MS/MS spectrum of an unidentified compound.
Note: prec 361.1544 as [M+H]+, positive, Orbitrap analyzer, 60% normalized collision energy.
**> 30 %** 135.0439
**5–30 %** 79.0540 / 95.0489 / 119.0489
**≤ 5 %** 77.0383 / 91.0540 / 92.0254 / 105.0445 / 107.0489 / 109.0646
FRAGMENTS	135.0439 C8H7O2+; 119.0489 C8H7O+; 95.0489 C6H7O+
DIAGNOSTIC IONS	135.0439 = methylenedioxybenzyl or methoxybenzoyl; 77.0383 = phenyl
FORMULA	C22H20N2O3
RDBE	14
GROUPS	amide; methoxy; benzene ring
SMILES	COc1ccccc1C(=O)Nc1cccc(NC(=O)c2cccc(C)c2)c1
